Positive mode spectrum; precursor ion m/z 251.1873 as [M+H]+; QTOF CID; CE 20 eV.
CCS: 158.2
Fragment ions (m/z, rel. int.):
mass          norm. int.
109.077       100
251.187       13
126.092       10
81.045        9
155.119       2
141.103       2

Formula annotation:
C13H22N4O
Rings/DBs:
5
Predicted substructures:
lactam, secondary amine, pyrazole
Canonical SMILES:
CCn1nccc1CNC(C)CN1CCCC1=O
